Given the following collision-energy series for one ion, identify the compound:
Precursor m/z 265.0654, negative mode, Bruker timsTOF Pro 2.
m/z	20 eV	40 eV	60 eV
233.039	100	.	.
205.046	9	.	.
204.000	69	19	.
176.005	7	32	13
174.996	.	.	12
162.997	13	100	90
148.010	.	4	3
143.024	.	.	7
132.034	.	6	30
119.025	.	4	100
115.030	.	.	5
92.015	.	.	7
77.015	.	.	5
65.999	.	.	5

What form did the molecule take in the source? [M-H]-
Formula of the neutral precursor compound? C12H14N2O3S
Structural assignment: CCOc1ccc2[nH]c(SCC(=O)OC)nc2c1
Putative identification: methyl 2-[(5-ethoxy-1H-1,3-benzodiazol-2-yl)sulfanyl]acetate
